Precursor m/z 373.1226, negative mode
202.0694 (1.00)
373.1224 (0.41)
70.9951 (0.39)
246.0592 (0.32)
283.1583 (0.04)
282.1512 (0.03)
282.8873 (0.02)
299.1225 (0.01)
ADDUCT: [M-H]-
FORMULA: C19H22N2O4S
FRAGMENTS: 202.0694 C12H12NS-
SMILES: CCc1ccc(-c2nc(C)c(C(=O)N3CCOC(CC(=O)O)C3)s2)cc1
INSTRUMENT: Bruker timsTOF Pro 2
COLLISION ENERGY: 20/40/60 eV combined
CCS: 202.4
